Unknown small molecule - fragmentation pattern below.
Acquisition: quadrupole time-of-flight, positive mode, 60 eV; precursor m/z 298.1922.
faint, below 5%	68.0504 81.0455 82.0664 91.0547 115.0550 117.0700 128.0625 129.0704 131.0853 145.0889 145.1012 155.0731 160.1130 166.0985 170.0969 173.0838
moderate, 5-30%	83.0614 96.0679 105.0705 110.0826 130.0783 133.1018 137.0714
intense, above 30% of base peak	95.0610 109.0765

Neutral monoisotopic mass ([M+H]+): 298.1922 - 1.0073 = 297.1849 Da
Accurate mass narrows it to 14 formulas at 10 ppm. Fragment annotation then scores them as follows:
C15H24FN3O2 -1.1 ppm, 91%
C18H23N3O +2.7 ppm, 97%
C11H20FN9 +7.9 ppm, 90%
Top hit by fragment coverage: C18H23N3O [+2.7 ppm, RDBE 9]
My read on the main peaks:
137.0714 C7H9N2O+, loss of C11H15N
133.1018 C10H13+, loss of C8H11N3O
130.0783 C10H10+, loss of C8H14N3O
109.0765 C6H9N2+, loss of C12H15NO
105.0705 C8H9+, loss of C10H15N3O
95.0610 C5H7N2+, loss of C13H17NO
83.0614 C4H7N2+, loss of C14H17NO
Fragment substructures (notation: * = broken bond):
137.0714 *C(=O)CCc1cncn1C
109.0765 *CCc1cncn1C
105.0705 *c1cc(C)cc(C)c1*
95.0610 *Cc1cncn1C
The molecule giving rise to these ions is Cc1cc(C)c2c(c1)CCN(C(=O)CCc1cncn1C)C2 (C18H23N3O).
